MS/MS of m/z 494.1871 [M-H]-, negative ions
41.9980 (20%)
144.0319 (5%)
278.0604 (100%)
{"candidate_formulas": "C25H29N5O4S (+0.7 ppm), C26H22FN9O (+2.5 ppm), C19H37ClF2NO7P (-4.1 ppm), C23H26FN9OS (-4.3 ppm), C18H31F5N3O5P (+4.5 ppm); 142 CHNOPSFCl formulas within 5 ppm", "formula": "C25H29N5O4S", "fragments": "278.0604 C12H12N3O3S-, 41.9980 CNO-", "groups": "amide; aniline nitrogen; sulfonamide; benzene ring; pyrrolidine", "smiles": "O=C(NCCCN1CCCc2ccccc21)c1nnc(-c2ccc(S(=O)(=O)N3CCCC3)cc2)o1", "instrument": "Orbitrap ID-X", "collision_energy": "stepped or merged NCE 15/20/60"}
